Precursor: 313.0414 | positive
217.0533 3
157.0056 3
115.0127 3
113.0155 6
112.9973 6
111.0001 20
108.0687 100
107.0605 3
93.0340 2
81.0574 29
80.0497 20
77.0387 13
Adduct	[M+H]+
Neutral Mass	312.0335
Formula	C13H13ClN2O3S
Smiles	COc1ccc(Cl)cc1S(=O)(=O)Nc1cccc(C)n1
Instrument	Bruker timsTOF Pro 2
Collision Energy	40 eV
Ccs	165.4
